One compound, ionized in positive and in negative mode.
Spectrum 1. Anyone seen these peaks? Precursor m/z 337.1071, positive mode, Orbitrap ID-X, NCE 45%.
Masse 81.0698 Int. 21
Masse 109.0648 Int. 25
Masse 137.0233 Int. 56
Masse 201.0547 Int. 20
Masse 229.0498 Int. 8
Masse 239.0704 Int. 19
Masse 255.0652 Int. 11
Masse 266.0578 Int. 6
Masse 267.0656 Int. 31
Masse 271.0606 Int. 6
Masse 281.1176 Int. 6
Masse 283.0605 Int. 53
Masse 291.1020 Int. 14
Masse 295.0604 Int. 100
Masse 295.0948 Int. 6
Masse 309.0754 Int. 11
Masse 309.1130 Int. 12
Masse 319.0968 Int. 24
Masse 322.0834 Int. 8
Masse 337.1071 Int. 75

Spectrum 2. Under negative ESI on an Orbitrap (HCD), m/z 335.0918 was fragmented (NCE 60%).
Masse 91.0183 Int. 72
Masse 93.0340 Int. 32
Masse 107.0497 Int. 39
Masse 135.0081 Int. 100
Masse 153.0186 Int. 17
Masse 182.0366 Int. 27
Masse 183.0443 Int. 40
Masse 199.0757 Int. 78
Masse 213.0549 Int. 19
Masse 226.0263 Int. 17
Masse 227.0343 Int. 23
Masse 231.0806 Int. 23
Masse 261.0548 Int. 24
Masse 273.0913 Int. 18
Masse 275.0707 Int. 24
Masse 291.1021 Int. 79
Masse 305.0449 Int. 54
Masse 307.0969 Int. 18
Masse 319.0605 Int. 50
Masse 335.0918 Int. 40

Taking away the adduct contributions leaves 336.0998 from 337.1071 as [M+H]+; 336.0991 from 335.0918 as [M-H]-.
From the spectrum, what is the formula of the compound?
C20H16O5
Which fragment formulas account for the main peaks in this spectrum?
from the [M+H]+ precursor, 319.0968 C20H15O4+; 309.1130 C19H17O4+; 295.0604 C17H11O5+; 291.1020 C19H15O3+; 267.0656 C16H11O4+
What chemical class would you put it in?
Isoflavonoids
Classification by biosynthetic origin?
Shikimates and Phenylpropanoids / Isoflavonoids / Isoflavones
Deduced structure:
c1(=O)c(-c2ccc3c(c2O)C=CC(C)(C)O3)coc2cc(O)ccc12
State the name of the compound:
Glabrone
